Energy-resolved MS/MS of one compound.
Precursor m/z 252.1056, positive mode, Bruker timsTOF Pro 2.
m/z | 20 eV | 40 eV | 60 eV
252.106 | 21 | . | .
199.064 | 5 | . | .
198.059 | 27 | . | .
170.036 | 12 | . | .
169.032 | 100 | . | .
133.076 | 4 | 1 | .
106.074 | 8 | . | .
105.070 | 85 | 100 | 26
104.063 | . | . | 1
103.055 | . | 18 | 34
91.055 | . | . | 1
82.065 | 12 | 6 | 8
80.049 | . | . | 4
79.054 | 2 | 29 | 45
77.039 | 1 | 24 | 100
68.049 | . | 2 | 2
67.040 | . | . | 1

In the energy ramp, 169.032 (C8H9O2S+) starts as the base peak and 77.039 (C6H5+) ends as it.
Adduct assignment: [M+H-NH3]+
Interpreted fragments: 198.059 C9H12NO2S+; 169.032 C8H9O2S+; 105.070 C8H9+; 103.055 C8H7+; 82.065 C5H8N+; 77.039 C6H5+
What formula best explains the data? C13H20N2O2S
Top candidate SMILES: Cc1ccc(S(=O)(=O)N2CCC(N)CC2)c(C)c1
Q: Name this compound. 1-(2,4-dimethylbenzenesulfonyl)piperidin-4-amine
